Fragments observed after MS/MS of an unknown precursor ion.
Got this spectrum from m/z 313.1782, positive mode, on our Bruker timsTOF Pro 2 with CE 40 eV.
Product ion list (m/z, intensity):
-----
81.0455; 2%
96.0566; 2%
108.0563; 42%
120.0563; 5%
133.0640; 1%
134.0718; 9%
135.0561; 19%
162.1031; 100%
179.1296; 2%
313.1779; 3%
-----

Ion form [M+H]+; neutral M computed as 313.1782 - 1.0073 = 312.1709.
30 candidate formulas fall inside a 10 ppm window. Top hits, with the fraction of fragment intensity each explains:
C13H21FN6O2 -0.3 ppm, 100%
C14H25N4O2P -1.9 ppm, 100%
C15H25ClN4O -2.5 ppm, 100%
C16H20N6O +3.4 ppm, 100%
C15H24N2O5 +7.7 ppm, 100%
Candidates C16H20N6O and C15H24N2O5 explain the spectrum equally; C16H20N6O is correct (+3.4 ppm, RDBE 10).
Fragments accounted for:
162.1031 C9H12N3+, loss of C7H9N3O
135.0561 C7H7N2O+, loss of C9H14N4
134.0718 C7H8N3+, loss of C9H13N3O
120.0563 C6H6N3+, loss of C10H15N3O
108.0563 C5H6N3+, loss of C11H15N3O
Fragment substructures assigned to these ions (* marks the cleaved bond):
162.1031 *CC1CCCN1c1cccnn1
135.0561 *C(=O)c1cc(C2CC2)[nH]n1
134.0718 *CCCN(*)c1cccnn1
120.0563 *CCN(*)c1cccnn1
Spectrum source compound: C1CCN(c2cccnn2)C1CNC(=O)c1cc(C2CC2)[nH]n1, C16H20N6O.
